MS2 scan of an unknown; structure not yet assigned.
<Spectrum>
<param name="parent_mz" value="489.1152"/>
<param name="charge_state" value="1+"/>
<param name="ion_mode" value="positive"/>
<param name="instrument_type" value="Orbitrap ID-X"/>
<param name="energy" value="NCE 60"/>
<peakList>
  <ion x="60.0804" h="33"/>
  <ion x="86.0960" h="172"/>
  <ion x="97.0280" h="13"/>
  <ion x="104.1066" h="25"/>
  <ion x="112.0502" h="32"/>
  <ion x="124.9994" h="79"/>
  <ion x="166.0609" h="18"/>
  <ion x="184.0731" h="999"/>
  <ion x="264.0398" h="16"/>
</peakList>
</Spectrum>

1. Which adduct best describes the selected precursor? [M]+
2. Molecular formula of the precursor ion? C14H27N4O11P2+
3. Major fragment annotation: 184.0731 C5H15NO4P+; 124.9994 C2H6O4P+; 112.0502 C4H6N3O+; 86.0960 C5H12N+; 60.0804 C3H10N+
4. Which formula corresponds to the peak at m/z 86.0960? C5H12N+
5. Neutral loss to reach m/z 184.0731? C9H12N3O7P
6. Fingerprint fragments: 184.0731 = phosphocholine head group, 104.1066 = choline, 60.0804 = protonated trimethylamine
7. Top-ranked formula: C14H27N4O11P2+
8. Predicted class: Pyrimidine nucleotides / Pyrimidine ribonucleotides
9. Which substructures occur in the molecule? alcohol, quaternary ammonium, phosphate, pyrimidine
10. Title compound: CDP-choline
11. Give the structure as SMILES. C[N+](C)(C)CCOP(=O)(O)OP(=O)(O)OCC1OC(n2ccc(N)nc2=O)C(O)C1O
12. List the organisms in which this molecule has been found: Homo sapiens, Caenorhabditis elegans
